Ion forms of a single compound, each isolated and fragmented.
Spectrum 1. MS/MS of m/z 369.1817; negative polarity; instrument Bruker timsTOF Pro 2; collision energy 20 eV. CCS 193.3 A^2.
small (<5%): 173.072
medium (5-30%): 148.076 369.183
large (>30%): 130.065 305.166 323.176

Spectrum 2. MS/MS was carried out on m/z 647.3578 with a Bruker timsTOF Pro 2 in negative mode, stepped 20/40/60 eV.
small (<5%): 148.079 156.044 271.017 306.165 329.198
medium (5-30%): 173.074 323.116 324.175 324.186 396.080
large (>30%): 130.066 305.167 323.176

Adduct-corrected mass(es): 324.1835 from 369.1817 as [M+HCOO]-; 324.1825 from 647.3578 as [2M-H]-.
Formula: C20H24N2O2
Fragments: from the [2M-H]- precursor, 323.176 C20H23N2O2-; 305.167 C20H21N2O-; 156.044 C10H6NO-; 148.079 C9H10NO-; 130.066 C9H8N-
Smiles: Cc1cc(C)cc(CCNC(=O)NC2c3ccccc3CC2O)c1
